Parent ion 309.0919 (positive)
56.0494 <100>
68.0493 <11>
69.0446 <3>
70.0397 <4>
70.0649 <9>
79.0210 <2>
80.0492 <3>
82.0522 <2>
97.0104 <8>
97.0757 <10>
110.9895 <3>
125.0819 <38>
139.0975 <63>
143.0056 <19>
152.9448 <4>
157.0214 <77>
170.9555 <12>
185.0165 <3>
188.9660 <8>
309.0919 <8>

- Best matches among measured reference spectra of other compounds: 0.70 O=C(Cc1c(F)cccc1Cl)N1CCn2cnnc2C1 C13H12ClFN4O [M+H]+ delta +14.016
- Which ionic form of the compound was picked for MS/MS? [M+H]+
- Exact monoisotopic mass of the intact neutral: 308.0840
- From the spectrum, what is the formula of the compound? C14H14ClFN4O
- Contained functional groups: amide, benzene ring, aryl fluoride, aryl chloride
- Top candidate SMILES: O=C(CCc1c(F)cccc1Cl)N1CC(n2ccnn2)C1
- MS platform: Orbitrap ID-X
- Energy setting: 30% (normalized)
